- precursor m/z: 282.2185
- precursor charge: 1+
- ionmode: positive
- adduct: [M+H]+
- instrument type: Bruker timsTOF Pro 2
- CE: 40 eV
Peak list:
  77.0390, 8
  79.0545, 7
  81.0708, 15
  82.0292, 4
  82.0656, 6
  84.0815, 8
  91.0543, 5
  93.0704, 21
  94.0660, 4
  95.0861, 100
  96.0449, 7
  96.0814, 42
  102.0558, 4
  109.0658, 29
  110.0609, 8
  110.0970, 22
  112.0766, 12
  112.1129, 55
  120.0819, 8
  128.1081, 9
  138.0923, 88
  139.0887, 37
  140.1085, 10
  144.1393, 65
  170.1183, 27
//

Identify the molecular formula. C15H27N3O2. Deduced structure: COCCC1CCN(C(=O)NC2CC3(C2)CC3N)CC1.
